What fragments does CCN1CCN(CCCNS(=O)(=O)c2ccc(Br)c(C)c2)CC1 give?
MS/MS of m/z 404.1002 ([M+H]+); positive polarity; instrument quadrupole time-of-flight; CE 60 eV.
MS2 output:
(232.9269,290)(C7H6BrO2S+)  (196.9702,84)  (168.9654,1000)(C7H6Br+)  (127.1234,97)(C7H15N2+)  (115.1240,43)(C6H15N2+)  (112.1008,152)(C6H12N2+)  (97.0770,136)(C5H9N2+)  (90.0471,256)(C7H6+)  (89.0392,115)(C7H5+)  (84.0812,245)(C5H10N+)  (72.0813,129)(C4H10N+)  (71.0738,51)(C4H9N+)  (70.0652,146)(C4H8N+)
CCS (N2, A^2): 187.9
